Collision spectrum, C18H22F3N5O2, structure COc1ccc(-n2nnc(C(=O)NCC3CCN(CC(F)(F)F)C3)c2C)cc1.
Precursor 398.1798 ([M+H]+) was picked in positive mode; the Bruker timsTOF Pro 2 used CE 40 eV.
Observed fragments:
strong (>30%): 147.0687 162.0921 164.0692 [C7H9F3N+] 166.0844 [C7H11F3N+] 188.0711
medium (5-30%): 145.0531 160.0763 173.0479
